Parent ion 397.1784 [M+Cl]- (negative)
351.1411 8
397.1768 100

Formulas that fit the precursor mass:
C21H30O5 (-0.9 ppm), C14H30N6O3S (-2.8 ppm), C22H31FOS (+2.9 ppm), C12H24F2N10O (-3.5 ppm), C14H27F5N4O (-4.2 ppm); 17 CHNOPSFCl formulas within 5 ppm
Which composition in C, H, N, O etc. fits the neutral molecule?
C21H30O5
Instrument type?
Orbitrap ID-X
Which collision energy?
NCE 20
